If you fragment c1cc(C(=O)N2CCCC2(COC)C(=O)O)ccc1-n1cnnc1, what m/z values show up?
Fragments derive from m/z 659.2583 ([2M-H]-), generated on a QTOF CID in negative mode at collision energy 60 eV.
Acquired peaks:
S [above 30% of base peak]: 226.099
M [5-30%]: 198.103,225.115,225.125,253.110
W [below 5%]: 144.059,251.096
Ion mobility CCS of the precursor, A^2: 244.6
